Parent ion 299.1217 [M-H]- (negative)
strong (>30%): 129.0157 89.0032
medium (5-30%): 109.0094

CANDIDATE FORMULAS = C7H18F2N8OS (-0.9 ppm), C14H18F2N2O3 (+1.4 ppm), C12H20F4N2S (+2.1 ppm), C14H18F6 (-7.6 ppm); 36 CHNOPSFCl formulas within 10 ppm
FORMULA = C14H18F2N2O3
GROUPS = amide; phenol; benzene ring; aryl fluoride
NAME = 3-[(2,4-difluoro-6-hydroxyphenyl)formamido]-N-(propan-2-yl)butanamide
SMILES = CC(C)NC(=O)CC(C)NC(=O)c1c(O)cc(F)cc1F
INSTRUMENT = Bruker timsTOF Pro 2
COLLISION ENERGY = 60 eV
CCS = 164.8
